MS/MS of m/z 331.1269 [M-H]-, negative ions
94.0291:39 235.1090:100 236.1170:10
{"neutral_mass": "332.1348", "candidate_formulas": "C15H19F3N2O3 (-1.8 ppm), C11H21N6O4P (-6.1 ppm), C14H27Cl2FO3 (+6.2 ppm), C12H21ClN6O3 (-6.6 ppm); 60 CHNOPSFCl formulas within 10 ppm", "formula": "C15H19F3N2O3", "fragments": "236.1170 C12H16N2O3-, 235.1090 C12H15N2O3-, 94.0291 C5H4NO-", "groups": "amide; alcohol; pyridine; trifluoromethyl", "smiles": "C(CO)C1(CNC(=O)c2cccnc2OC(C)C(F)(F)F)CC1", "instrument": "Bruker timsTOF Pro 2", "collision_energy": "40 eV", "ccs": "171.9"}
